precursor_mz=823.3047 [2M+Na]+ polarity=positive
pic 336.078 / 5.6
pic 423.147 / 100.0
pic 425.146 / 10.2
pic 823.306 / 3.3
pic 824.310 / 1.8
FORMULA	C20H24N4O3S
FRAGMENTS	336.078 C16H15N3NaO2S+
SMILES	CC1(C)CCc2c(sc(NC(=O)c3cnccn3)c2C(=O)N2CCOCC2)C1
INSTRUMENT	Bruker timsTOF Pro 2
COLLISION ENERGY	stepped 20/40/60 eV
CCS	286.3
